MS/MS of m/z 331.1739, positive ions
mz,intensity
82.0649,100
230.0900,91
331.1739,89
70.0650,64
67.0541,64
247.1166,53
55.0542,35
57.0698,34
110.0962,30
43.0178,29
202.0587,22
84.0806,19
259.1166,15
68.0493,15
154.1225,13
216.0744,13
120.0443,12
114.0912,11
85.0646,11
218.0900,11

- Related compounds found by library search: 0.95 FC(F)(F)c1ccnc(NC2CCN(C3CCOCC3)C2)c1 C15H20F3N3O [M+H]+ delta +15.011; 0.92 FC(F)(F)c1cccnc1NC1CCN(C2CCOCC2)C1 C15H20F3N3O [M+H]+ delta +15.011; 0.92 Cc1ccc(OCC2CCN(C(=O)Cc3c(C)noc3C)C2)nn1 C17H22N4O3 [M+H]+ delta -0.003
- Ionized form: [M+H]+
- Which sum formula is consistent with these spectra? C15H21F3N4O
- For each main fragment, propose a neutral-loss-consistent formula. 247.1166 C10H14F3N4+, 230.0900 C10H11F3N3+, 82.0649 C5H8N+, 70.0650 C4H8N+, 67.0541 C5H7+
- Proposed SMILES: Cc1nc(NC2CCN(C3CCOCC3)C2)cc(C(F)(F)F)n1
- MS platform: Orbitrap ID-X
- Energy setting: 45% (normalized)
